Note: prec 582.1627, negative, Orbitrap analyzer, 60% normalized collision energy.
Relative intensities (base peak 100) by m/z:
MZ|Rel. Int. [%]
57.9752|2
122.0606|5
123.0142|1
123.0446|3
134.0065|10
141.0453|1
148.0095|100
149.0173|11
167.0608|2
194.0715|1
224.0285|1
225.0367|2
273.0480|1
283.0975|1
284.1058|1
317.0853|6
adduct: [M-H]-
formula: C31H29N5O3S2
groups: carboxylic acid; primary amine; aniline nitrogen; benzene ring; thiazole
smiles: NCc1ccc(OCCCc2sc(-c3ccc4c(c3)C(=NNc3nc5ccccc5s3)CCC4)nc2C(=O)O)cc1
